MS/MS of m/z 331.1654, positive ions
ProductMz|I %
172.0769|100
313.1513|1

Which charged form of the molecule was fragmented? [M+H]+. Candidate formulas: C10H24ClFN6O3 (-0.4 ppm), C18H22N2O4 (+0.5 ppm), C18H28ClFS (-0.9 ppm), C14H28ClFO5 (-8.5 ppm); 48 CHNOPSFCl formulas within 10 ppm. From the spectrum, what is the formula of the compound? C18H22N2O4. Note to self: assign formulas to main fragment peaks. 172.0769 C11H10NO+. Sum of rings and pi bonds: 9. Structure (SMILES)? CCn1cc(C(=O)NC2(CC(=O)O)CCOCC2)c2ccccc21. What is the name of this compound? 2-[4-(1-ethyl-1H-indole-3-amido)oxan-4-yl]acetic acid. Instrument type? Bruker timsTOF Pro 2. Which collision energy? 20 eV. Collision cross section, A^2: 255.5.
